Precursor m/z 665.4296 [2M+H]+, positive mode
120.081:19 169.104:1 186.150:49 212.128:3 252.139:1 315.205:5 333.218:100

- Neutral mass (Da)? 332.2100
- Neutral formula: C19H28N2O3
- Best-matching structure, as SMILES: CCOC1CC(O)C12CCN(C(=O)C(N)Cc1ccccc1)CC2
- Compound: (2S)-2-amino-1-{1-ethoxy-3-hydroxy-7-azaspiro[3.5]nonan-7-yl}-3-phenylpropan-1-one
- MS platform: Bruker timsTOF Pro 2
- Which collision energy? 20/40/60 eV combined
- CCS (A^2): 260.0
